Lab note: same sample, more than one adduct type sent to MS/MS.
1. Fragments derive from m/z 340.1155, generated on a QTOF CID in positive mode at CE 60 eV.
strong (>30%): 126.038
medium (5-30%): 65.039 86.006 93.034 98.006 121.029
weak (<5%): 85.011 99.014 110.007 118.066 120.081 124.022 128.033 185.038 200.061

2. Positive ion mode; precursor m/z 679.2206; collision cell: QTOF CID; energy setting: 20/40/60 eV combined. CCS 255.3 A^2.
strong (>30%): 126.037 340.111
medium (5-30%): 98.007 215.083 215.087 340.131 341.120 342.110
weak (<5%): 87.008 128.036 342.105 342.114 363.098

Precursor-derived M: 339.1082 from 340.1155 as [M+H]+, 339.1067 from 679.2206 as [2M+H]+.
{"formula": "C15H21N3O2S2", "fragments": "from the [M+H]+ precursor, 126.038 C6H8NS+, 86.006 C3H4NS+", "smiles": "Cc1ccc(S(=O)(=O)NC(C)(C)c2nccs2)cc1N(C)C"}
